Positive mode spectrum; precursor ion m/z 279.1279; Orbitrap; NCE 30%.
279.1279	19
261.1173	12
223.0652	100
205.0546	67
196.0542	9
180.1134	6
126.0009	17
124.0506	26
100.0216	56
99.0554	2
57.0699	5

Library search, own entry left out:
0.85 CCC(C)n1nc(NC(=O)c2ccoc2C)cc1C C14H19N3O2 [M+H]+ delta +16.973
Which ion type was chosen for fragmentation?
[M+H]+
What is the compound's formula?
C13H18N4OS
What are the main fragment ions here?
223.0652 C9H11N4OS+; 205.0546 C9H9N4S+; 100.0216 C4H6NS+
Which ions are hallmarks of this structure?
57.0699 = butyl cation
Structure, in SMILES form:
CCC(C)n1nc(NC(=O)c2scnc2C)cc1C
